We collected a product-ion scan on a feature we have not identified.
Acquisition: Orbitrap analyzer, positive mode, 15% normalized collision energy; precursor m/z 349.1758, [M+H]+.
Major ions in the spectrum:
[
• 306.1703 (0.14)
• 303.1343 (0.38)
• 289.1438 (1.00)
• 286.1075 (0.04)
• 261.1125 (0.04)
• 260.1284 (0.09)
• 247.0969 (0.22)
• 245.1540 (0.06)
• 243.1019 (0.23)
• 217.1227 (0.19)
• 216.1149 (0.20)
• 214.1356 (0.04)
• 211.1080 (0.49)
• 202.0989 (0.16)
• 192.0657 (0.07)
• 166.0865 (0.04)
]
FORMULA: C18H24N2O5
SMILES: O(CC)C(=O)C1=C(CCC)NC(=O)NC1c1cccc(OC)c1OC
